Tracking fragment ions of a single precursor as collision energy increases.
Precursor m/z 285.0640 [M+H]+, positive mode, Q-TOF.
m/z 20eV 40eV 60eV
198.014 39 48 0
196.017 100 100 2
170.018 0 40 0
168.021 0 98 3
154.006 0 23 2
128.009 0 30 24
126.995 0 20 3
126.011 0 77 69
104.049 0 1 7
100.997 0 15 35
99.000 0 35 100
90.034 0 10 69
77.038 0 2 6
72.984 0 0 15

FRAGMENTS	196.017 C9H7ClNO2+; 168.021 C8H7ClNO+; 154.006 C7H5ClNO+; 126.011 C6H5ClN+; 90.034 C6H4N+
FORMULA	C12H13ClN2O4
NAME	(2S)-2-[(2-chloro-5-acetamidophenyl)formamido]propanoic acid
SMILES	N(C(C)=O)c1ccc(Cl)c(C(=O)NC(C)C(=O)O)c1
